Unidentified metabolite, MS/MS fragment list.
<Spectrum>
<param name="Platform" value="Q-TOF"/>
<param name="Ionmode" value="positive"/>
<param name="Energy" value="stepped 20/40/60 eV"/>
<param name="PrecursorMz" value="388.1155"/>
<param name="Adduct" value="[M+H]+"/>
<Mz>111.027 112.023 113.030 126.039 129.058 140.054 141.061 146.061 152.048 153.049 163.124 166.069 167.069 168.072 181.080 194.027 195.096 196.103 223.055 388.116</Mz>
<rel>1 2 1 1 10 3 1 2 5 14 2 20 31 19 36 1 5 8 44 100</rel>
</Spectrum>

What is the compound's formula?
C19H21N3O2S2
Structure, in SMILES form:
c1cc2c(S(=O)(=O)N(C)C3CCCc4nc(CC)sc43)cccc2cn1
Name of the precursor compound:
N-(2-ethyl-4,5,6,7-tetrahydro-1,3-benzothiazol-7-yl)-N-methylisoquinoline-5-sulfonamide
